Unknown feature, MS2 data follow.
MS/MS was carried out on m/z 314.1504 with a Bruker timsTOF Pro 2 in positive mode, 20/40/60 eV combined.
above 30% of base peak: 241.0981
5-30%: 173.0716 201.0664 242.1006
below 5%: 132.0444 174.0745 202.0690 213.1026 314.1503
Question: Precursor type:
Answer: [M+H]+
Question: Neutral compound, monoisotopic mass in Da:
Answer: 313.1426
Question: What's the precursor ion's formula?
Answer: C17H20N3O3+
Question: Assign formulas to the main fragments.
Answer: 241.0981 C14H13N2O2+; 201.0664 C11H9N2O2+; 173.0716 C10H9N2O+
Question: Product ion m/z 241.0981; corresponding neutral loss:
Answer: C3H7NO
Question: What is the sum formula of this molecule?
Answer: C17H19N3O3
Question: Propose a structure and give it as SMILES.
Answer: O=C(CCc1nc2ccccc2c(=O)n1C1CC1)N1CC(O)C1
